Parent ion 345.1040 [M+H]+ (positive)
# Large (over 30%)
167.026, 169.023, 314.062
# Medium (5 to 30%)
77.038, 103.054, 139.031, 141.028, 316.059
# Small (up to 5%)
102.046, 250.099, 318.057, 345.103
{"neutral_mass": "344.0961", "candidate_formulas": "C15H21ClN2O3S (+1.7 ppm), C13H26ClO4PS (-3.1 ppm), C24H12N2O (+5.1 ppm), C16H22ClO4P (+6.7 ppm), C13H20ClF3N2OS (+8.8 ppm); 96 CHNOPSFCl formulas within 10 ppm", "formula": "C15H21ClN2O3S", "fragments": "314.062 C14H17ClNO3S+, 167.026 C9H8ClO+, 139.031 C8H8Cl+, 103.054 C8H7+, 77.038 C6H5+", "diagnostic_ions": "77.038 = phenyl", "smiles": "C(C1CCCN1C(=O)c1cc(C)c(C)cc1Cl)S(=O)(=O)NC", "instrument": "Bruker timsTOF Pro 2", "collision_energy": "20/40/60 eV combined", "ccs": "174.4"}
